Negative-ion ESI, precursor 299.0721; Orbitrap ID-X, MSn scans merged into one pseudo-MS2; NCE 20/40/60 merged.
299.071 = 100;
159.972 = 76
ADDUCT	[M-H]-
CANDIDATE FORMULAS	C14H18Cl2N2O (-0.8 ppm), C11H14FN4O3P (+2.1 ppm), C9H15ClF2N4O3 (-2.3 ppm), C20H12O3 (+2.4 ppm), C8H12F4N6S (+4.5 ppm); 28 CHNOPSFCl formulas within 5 ppm
FORMULA	C14H18Cl2N2O
PRECURSOR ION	C14H17Cl2N2O-
FRAGMENTS	159.972 C6H4Cl2N-
SMILES	O=C(CN1CCCCCC1)Nc1cc(Cl)cc(Cl)c1
